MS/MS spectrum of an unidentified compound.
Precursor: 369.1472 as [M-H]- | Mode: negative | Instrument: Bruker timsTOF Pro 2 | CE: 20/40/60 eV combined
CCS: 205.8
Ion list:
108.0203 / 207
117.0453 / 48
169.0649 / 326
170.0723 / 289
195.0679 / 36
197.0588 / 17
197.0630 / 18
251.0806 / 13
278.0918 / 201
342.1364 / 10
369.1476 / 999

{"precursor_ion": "C21H17N6O-", "fragments": "278.0918 C14H10N6O-; 195.0679 C11H7N4-; 170.0723 C10H8N3-; 117.0453 C7H5N2-; 108.0203 C4H2N3O-", "formula": "C21H18N6O", "groups": "amide, aniline nitrogen, benzene ring, pyrazole, pyrimidine", "smiles": "O=C(Nc1cnn(Cc2ccccc2)c1)c1ccc(Nc2ncccn2)cc1"}
